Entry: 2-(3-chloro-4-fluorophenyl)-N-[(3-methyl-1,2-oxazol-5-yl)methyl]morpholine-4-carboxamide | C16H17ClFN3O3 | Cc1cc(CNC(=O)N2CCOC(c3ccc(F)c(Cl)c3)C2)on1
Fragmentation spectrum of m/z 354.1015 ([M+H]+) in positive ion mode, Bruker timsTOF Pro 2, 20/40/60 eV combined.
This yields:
m/z (Th) = 96.045, 101.039, 121.045, 135.051, 136.057, 137.064, 143.006, 146.053, 148.056, 156.009, 157.022, 162.071, 163.080, 171.026, 172.032, 198.048, 216.059, 241.054, 242.038, 354.102
Abund = 4, 4, 4, 6, 6, 10, 12, 8, 15, 3, 7, 4, 7, 11, 8, 13, 100, 3, 7, 15
ion = -, C8H5+, C8H6F+, -, C8H7FN+, C8H8FN+, C7H5ClF+, C10H7F+, C9H7FN+, -, C8H7ClF+, C10H9FN+, C10H10FN+, -, C8H8ClFN+, C10H10ClFN+, C10H12ClFNO+, C11H11ClFN2O+, C11H10ClFNO2+, C16H18ClFN3O3+
